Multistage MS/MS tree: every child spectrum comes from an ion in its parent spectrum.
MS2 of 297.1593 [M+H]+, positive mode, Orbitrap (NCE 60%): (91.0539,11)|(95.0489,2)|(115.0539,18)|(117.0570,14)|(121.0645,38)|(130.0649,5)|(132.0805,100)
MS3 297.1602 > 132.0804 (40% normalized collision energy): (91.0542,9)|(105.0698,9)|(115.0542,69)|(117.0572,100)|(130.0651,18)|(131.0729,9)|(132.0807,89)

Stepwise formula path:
C18H21N2O2+ -(C9H11NO2)-> C9H10N+
formula	C18H20N2O2
smiles	COc1cccc(CC(=O)NC2Cc3ccccc3C2N)c1
